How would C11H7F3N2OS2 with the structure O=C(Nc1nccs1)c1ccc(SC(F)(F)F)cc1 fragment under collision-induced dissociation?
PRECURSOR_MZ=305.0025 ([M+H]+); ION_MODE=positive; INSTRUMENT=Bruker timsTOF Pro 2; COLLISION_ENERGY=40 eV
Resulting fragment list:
# m/e, relative abundance, label
95.0296, 12, 
108.0031, 2, C6H4S+
127.0020, 7, 
135.9984, 18, 
145.0267, 7, 
156.9926, 7, 
176.9988, 22, C7H4F3S+
204.9939, 100, C8H4F3OS+
206.9914, 7, 
217.9978, 2, 
286.9917, 2, C11H6F3N2S2+
Collision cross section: 163.9
